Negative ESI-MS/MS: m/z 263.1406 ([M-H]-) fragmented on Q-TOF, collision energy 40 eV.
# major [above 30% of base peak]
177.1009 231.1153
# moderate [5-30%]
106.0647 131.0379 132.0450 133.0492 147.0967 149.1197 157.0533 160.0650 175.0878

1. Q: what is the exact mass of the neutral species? 264.1474
2. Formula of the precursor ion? C14H19N2O3-
3. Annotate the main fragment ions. 231.1153 C13H15N2O2-, 132.0450 C8H6NO-, 106.0647 C7H8N-
4. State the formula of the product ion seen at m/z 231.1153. C13H15N2O2-
5. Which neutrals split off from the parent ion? CH4O (methanol) to 231.1153
6. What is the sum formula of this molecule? C14H20N2O3
7. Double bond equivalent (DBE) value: 6
8. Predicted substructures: amide, methoxy, benzene ring
9. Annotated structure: COCCC(=O)Nc1ccc(C)c(C(=O)N(C)C)c1
